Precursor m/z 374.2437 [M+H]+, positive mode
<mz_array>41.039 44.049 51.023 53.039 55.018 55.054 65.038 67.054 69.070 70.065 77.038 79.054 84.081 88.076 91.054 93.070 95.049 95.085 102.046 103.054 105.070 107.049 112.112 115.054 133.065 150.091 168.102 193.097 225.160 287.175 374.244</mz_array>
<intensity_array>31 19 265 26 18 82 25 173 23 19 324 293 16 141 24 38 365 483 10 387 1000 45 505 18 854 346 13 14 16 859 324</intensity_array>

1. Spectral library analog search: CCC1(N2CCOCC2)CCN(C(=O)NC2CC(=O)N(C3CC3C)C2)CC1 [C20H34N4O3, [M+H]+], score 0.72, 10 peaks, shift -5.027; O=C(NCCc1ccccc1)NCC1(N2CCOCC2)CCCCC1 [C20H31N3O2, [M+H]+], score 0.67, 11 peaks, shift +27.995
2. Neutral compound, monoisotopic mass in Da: 373.2365
3. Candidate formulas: C21H31N3O3 (-0.3 ppm), C12H33FN7O3P (-0.6 ppm), C18H32FN3O4 (-3.4 ppm), C21H34ClF2N (+4.4 ppm); 16 CHNOPSFCl formulas within 5 ppm
4. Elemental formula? C21H31N3O3
5. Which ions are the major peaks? 287.175 C17H23N2O2+; 133.065 C9H9O+; 105.070 C8H9+
6. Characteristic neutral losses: C4H9NO (morpholine) to 287.175
7. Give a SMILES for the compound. c12ccccc1OCC(NC(=O)NCC1(N3CCOCC3)CCCCC1)C2
8. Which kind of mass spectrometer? Orbitrap ID-X, MSn scans merged into one pseudo-MS2
9. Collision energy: stepped or merged NCE 20/30/40/60
